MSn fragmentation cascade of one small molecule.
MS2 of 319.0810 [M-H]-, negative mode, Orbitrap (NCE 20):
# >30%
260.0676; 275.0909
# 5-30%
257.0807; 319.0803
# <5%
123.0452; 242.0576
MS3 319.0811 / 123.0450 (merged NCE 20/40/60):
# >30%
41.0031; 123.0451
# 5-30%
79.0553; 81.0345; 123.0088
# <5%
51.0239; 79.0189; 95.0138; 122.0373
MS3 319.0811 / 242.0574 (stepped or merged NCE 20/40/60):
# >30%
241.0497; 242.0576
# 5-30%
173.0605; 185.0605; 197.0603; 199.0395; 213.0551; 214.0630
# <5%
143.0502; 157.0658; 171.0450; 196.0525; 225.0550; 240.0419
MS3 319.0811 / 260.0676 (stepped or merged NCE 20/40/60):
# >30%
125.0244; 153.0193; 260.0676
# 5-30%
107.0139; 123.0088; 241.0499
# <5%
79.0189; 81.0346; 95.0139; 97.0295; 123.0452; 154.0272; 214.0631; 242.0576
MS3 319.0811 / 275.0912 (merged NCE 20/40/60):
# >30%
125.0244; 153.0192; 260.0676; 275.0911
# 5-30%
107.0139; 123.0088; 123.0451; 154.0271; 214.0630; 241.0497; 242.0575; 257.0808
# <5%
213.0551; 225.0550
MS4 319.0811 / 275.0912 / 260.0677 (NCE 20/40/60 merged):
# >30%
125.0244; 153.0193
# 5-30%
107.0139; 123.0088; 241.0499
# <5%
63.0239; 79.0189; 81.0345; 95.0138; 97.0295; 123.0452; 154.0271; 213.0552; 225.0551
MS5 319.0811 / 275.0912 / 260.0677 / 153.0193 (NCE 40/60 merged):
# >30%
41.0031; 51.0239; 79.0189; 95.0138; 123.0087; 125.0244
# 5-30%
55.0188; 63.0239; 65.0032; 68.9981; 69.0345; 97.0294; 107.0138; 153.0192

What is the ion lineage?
C16H15O7-, minus C9H8O5 gives C7H7O2-
C16H15O7-, minus C2H5O3 gives C14H10O4-
C16H15O7-, minus C2H3O2 gives C14H12O5-
C16H15O7-, minus CO2 gives C15H15O5-, minus CH3 gives C14H12O5-, minus C7H7O gives C7H5O4-
Formula: C16H16O7
Class: Diphenylethers
Smiles: COc1cc(O)c(Oc2cc(C)cc(O)c2C(=O)O)c(CO)c1
Name: barceloneic acid A
